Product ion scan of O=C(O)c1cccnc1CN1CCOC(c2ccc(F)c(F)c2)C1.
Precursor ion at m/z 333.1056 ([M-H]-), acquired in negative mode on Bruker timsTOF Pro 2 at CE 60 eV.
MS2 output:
73.0075, 7 = C6H-; 87.0246, 3 = C7H3-; 92.0496, 9 = C6H6N-; 93.0138, 38 = C6H2F-; 113.0201, 100 = C6H3F2-
117.0457, 8 = C7H5N2-; 127.0358, 8 = C7H5F2-; 155.0306, 6
CCS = 183.8
